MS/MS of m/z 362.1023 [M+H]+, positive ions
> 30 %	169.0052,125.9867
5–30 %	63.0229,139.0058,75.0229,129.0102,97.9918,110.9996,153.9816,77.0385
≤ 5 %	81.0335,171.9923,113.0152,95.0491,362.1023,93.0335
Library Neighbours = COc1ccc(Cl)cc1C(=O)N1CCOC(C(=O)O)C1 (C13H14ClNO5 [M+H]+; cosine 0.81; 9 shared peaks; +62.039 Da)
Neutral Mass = 361.0942
Formula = C16H16ClN5O3
Diagnostic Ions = 77.0385 = phenyl
Smiles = C(=O)(Nc1nnc(-c2ccnn2C(C)C)o1)c1cc(Cl)ccc1OC
Instrument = Orbitrap ID-X, MSn scans merged into one pseudo-MS2
Collision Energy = merged NCE 20/30/40/60
